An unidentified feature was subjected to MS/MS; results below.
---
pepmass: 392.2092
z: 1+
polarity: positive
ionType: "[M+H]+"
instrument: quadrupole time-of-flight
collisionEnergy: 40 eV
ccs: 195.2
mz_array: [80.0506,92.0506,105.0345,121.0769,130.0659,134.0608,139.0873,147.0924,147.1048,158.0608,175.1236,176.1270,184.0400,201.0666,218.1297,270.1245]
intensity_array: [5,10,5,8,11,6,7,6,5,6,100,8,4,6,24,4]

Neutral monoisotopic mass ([M+H]+): 392.2092 - 1.0073 = 391.2019 Da
Against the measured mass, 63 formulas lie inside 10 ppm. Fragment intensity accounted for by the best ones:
C19H26FN5O3 -0.1 ppm, 100%
C22H25N5O2 +2.8 ppm, 100%
C19H29N5O2S -5.8 ppm, 100%
Result: C22H25N5O2 (+2.8 ppm, RDBE 13). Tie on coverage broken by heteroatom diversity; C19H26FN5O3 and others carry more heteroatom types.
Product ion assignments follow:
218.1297 C12H16N3O+, loss of C10H10N2O
175.1236 C11H15N2+, loss of C11H11N3O2
130.0659 C9H8N+, loss of C13H18N4O2
121.0769 C7H9N2+, loss of C15H17N3O2
92.0506 C6H6N+, loss of C16H20N4O2
Annotated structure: 3-(3-methyl-5-phenyl-1,2-oxazol-4-yl)-1-{1-[(pyridin-4-yl)methyl]piperidin-4-yl}urea (C22H25N5O2), Cc1noc(-c2ccccc2)c1NC(=O)NC1CCN(Cc2ccncc2)CC1
